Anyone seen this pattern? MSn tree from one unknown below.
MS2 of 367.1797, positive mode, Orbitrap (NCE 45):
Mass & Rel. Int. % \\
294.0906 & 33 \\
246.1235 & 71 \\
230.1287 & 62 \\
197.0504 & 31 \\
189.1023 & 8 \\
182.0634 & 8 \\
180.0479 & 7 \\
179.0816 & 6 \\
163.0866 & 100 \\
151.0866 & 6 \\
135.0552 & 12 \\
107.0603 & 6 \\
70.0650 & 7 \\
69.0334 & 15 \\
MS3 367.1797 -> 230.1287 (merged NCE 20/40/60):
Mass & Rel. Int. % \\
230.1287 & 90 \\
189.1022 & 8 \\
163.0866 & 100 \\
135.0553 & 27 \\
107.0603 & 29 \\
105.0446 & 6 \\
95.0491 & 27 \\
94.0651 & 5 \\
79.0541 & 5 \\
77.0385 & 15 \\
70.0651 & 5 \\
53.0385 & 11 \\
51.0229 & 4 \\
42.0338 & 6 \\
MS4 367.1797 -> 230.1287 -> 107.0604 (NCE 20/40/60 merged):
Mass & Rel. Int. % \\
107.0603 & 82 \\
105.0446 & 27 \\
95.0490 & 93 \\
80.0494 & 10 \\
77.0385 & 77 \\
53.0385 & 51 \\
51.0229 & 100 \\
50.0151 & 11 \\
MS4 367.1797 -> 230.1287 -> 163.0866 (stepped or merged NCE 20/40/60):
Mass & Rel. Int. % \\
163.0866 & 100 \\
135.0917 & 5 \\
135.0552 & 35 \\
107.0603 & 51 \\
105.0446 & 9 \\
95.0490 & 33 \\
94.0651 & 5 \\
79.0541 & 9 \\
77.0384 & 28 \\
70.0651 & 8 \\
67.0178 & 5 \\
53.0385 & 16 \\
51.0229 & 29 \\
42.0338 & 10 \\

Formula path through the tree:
C17H27N4O3S+ -(C4H11NO2S)-> C13H16N3O+
- How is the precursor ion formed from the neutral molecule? [M+H]+
- Which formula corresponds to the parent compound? C17H26N4O3S
- Candidate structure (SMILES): CCn1c(C)c(-c2nc(C3CC3)no2)c(S(=O)(=O)NCC(C)C)c1C
- Identify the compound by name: 4-(3-CYCLOPROPYL-1,2,4-OXADIAZOL-5-YL)-1-ETHYL-2,5-DIMETHYL-N-(2-METHYLPROPYL)-1H-PYRROLE-3-SULFONAMIDE
